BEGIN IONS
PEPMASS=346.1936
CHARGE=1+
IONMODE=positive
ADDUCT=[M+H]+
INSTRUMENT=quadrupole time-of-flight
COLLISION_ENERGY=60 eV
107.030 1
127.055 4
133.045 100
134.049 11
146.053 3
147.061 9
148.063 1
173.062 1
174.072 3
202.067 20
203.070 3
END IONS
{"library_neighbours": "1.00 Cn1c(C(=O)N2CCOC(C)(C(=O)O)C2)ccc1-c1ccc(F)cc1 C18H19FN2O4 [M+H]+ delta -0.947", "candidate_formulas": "C12H24FN9S (+1.1 ppm), C19H24FN3O2 (+3.1 ppm), C14H25ClFN7 (+5.6 ppm), C13H29F2N3O3S (-10.0 ppm); 39 CHNOPSFCl formulas within 10 ppm", "formula": "C19H24FN3O2", "fragments": "202.067 C12H9FNO+, 174.072 C11H9FN+", "smiles": "CC(O)CN1CCN(C(=O)c2ccc(-c3ccc(F)cc3)n2C)CC1"}
